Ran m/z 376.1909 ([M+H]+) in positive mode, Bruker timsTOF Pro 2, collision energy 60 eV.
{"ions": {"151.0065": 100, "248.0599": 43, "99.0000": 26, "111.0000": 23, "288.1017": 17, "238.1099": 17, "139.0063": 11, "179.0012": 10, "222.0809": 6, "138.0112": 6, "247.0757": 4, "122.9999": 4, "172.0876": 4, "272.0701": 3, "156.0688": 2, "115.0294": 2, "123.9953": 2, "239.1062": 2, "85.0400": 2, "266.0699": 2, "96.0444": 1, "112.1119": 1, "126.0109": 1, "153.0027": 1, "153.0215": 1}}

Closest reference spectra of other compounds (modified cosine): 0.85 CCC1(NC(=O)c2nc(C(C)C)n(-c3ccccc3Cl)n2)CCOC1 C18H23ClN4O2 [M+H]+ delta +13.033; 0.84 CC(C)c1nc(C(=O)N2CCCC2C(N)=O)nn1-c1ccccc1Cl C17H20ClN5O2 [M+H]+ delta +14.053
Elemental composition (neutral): C19H26ClN5O
Propose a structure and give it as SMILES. CCCN(C(=O)c1nc(C(C)C)n(-c2ccccc2Cl)n1)C1CCNC1
